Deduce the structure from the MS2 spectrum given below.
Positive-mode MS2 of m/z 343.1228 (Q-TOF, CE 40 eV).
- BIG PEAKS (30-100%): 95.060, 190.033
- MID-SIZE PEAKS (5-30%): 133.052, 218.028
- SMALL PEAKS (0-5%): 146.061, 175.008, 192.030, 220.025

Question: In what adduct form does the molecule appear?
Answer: [M+H]+
Question: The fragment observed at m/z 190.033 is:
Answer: C10H8NOS+
Question: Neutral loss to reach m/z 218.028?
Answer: C6H11N3
Question: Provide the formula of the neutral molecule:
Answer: C17H18N4O2S
Question: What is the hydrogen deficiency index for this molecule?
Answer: 11
Question: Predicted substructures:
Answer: amide; methoxy; benzene ring; imidazole; thiazole
Question: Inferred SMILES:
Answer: O=C(c1cnc(-c2ccc(OC)cc2)s1)N(C)Cc1nccn1C
Question: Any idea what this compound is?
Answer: 2-(4-methoxyphenyl)-N-methyl-N-[(1-methyl-1H-imidazol-2-yl)methyl]-1,3-thiazole-5-carboxamide
